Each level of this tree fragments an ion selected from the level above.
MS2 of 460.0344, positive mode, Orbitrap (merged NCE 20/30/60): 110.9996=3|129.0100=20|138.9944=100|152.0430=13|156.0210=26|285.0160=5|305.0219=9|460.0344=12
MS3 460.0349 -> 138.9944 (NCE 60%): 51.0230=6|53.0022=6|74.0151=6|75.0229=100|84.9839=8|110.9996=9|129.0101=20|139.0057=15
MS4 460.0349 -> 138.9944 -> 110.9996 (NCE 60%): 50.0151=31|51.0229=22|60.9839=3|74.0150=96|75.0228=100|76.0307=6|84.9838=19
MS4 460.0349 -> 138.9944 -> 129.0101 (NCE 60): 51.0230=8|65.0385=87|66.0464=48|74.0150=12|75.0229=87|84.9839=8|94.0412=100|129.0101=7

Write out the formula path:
C18H12Cl2F4N5O+ -(C11H8ClF4N5)-> C7H4ClO+ -(CO)-> C6H4Cl+
{"adduct": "[M+H]+", "formula": "C18H11Cl2F4N5O", "smiles": "O=C(NC(=Nc1cc(C(F)(F)F)[nH]n1)Nc1cc(F)cc(Cl)c1)c1cccc(Cl)c1", "name": "Parimifasor"}
